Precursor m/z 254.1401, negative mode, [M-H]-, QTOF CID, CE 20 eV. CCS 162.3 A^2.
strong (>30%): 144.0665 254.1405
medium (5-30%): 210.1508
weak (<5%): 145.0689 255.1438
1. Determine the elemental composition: C13H21NO4
2. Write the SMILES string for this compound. C=C(C)CC(C)C(=O)N1CCOCC1CC(=O)O
